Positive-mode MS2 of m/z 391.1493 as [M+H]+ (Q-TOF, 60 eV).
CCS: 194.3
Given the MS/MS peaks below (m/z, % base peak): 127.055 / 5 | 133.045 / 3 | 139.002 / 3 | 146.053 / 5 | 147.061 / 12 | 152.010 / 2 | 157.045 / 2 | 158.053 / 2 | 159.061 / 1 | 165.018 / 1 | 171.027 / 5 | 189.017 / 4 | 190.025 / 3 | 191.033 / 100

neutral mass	390.1413
precursor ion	C20H24FN2O3S+
fragments	191.033 C11H8FS+, 190.025 C11H7FS+, 189.017 C11H6FS+
formula	C20H23FN2O3S
rdbe	10
groups	carboxylic acid, amide, tertiary amine, benzene ring, piperazine, thiophene, aryl fluoride
smiles	CC(C)(C(=O)O)C(=O)N1CCN(Cc2ccc(-c3cccc(F)c3)s2)CC1
name	3-(4-{[5-(3-fluorophenyl)thiophen-2-yl]methyl}piperazin-1-yl)-2,2-dimethyl-3-oxopropanoic acid
